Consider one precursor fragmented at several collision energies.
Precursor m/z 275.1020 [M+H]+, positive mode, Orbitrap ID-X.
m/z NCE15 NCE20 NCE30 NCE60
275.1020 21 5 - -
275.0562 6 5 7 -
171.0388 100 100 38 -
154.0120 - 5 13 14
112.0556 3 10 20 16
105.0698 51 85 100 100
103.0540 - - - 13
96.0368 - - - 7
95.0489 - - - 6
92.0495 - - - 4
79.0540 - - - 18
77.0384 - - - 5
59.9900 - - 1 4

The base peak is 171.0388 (C7H8FN2S+) when the collision energy is low and 105.0698 (C8H9+) when it is high.
- Label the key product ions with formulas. 171.0388 C7H8FN2S+; 154.0120 C7H5FNS+; 112.0556 C6H7FN+; 105.0698 C8H9+; 103.0540 C8H7+; 79.0540 C6H7+
- Molecular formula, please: C15H15FN2S
- What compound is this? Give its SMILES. CC(NC(=S)Nc1ccc(F)cc1)c1ccccc1
